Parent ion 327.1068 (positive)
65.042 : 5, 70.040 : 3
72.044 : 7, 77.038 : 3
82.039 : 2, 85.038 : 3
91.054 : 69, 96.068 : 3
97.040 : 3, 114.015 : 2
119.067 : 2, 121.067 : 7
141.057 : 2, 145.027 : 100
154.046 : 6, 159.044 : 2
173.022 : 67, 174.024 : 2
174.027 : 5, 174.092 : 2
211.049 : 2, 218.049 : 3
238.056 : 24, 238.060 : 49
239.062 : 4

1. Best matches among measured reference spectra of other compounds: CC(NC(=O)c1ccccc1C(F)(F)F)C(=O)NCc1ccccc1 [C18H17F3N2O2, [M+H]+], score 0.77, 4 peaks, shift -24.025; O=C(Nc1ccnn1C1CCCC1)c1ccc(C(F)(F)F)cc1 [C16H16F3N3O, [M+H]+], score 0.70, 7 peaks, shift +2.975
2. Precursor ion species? [M+H]+
3. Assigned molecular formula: C14H13F3N4O2
4. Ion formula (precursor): C14H14F3N4O2+
5. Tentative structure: NC(=O)CCn1ccc(NC(=O)c2ccc(C(F)(F)F)cc2)n1
6. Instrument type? Bruker timsTOF Pro 2
7. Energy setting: 60 eV
8. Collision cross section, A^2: 175.0
